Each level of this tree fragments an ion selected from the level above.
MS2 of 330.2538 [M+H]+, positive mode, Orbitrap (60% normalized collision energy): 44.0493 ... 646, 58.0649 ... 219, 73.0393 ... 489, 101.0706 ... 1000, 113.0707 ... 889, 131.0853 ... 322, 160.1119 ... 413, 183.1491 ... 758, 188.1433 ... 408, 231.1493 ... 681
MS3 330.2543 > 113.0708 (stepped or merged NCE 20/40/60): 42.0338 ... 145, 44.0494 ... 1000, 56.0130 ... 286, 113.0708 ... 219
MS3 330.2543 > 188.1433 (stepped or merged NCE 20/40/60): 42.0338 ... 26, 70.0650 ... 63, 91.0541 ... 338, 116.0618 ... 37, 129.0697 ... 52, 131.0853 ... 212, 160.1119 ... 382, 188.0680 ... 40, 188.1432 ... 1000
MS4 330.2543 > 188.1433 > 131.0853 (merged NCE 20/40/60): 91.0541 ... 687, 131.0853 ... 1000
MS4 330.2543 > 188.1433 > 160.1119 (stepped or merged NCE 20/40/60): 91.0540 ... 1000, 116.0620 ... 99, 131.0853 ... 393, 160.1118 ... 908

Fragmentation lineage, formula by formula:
C20H32N3O+ -(C15H23N)-> C5H9N2O+
C20H32N3O+ -(C7H14N2O)-> C13H18N+ -(C3H7N)-> C10H11+
C20H32N3O+ -(C7H14N2O)-> C13H18N+ -(C2H4)-> C11H14N+
Q: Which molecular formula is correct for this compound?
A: C20H31N3O
Q: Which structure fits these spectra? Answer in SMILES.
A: O=C(NCCCN1CCC(c2ccccc2)C1)NC1CCCCC1
Q: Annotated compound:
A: 1-cyclohexyl-3-[3-(3-phenylpyrrolidin-1-yl)propyl]urea
